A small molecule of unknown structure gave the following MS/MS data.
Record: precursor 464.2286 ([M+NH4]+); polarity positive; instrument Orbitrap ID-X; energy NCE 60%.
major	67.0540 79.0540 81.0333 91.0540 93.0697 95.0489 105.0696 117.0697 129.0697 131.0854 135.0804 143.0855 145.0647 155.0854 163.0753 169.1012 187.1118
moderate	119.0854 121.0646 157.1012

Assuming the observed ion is [M+NH4]+, M is 464.2286 - 18.0338 = 446.1948 Da.
88 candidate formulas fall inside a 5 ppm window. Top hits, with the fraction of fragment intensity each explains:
C25H34O3S2 -0.4 ppm, 100%
C20H27ClN8O2 +0.5 ppm, 100%
C15H24F2N10O4 -0.5 ppm, 100%
C25H26N4O4 -1.4 ppm, 100%
C24H30O8 +1.6 ppm, 100%
Candidate C24H30O8 preferred (+1.6 ppm, RDBE 10); candidates such as C25H34O3S2 achieve the same coverage only with more heteroatom kinds.
Here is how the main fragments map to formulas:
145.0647 C10H9O+, loss of C14H25NO7
117.0697 C9H9+, loss of C15H25NO8
105.0696 C8H9+, loss of C16H25NO8
81.0333 C5H5O+, loss of C19H29NO7
79.0540 C6H7+, loss of C18H27NO8
Substructures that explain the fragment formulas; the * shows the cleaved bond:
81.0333 *C(*)c1ccoc1
Assign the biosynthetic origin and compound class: Terpenoids > Diterpenoids > Colensane and Clerodane diterpenoids
The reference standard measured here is Gnaphalidin, C24H30O8, CC(=O)OCC12C(=O)CC(C)C3(CC(c4ccoc4)OC3OC(C)=O)C1CCCC21CO1.
